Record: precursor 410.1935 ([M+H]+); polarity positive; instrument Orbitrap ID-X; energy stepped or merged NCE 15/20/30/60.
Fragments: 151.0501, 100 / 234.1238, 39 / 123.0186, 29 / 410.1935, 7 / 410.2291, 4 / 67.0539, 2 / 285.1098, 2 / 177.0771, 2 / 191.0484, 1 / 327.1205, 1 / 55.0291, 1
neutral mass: 409.1862
precursor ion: C20H24N7O3+
formula: C20H23N7O3
rdbe: 13
smiles: Cn1cc(-c2cnc(OC3CCN(C(=O)c4cnn5c4OCCC5)CC3)nc2)cn1
